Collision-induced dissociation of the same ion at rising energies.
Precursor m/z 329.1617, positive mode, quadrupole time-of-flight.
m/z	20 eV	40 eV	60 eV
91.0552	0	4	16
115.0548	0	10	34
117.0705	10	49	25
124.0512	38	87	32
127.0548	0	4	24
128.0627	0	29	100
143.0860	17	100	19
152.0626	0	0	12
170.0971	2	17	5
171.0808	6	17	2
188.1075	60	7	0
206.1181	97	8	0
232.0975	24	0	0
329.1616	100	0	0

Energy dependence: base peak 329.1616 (C17H21N4O3+) at low CE -> 128.0627 (C10H8+) at high CE.
{"adduct": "[M+H]+", "formula": "C17H20N4O3", "smiles": "Cn1cc(NC(=O)N2CCC(c3ccccc3C(=O)O)CC2)cn1"}
